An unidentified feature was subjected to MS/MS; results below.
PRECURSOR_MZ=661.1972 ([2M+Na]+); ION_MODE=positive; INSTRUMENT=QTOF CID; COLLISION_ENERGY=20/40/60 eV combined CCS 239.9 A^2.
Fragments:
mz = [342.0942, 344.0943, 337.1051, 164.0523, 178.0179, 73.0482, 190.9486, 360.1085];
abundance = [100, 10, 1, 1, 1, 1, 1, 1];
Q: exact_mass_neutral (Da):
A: 319.1042
Q: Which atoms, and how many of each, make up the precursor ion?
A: C34H36F2N2NaO4S2+
Q: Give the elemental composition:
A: C17H18FNO2S
Q: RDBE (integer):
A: 9
Q: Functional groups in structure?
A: sulfonamide, benzene ring, aryl fluoride
Q: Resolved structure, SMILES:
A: O=S(=O)(Cc1ccccc1)N(Cc1ccc(F)cc1)C1CC1
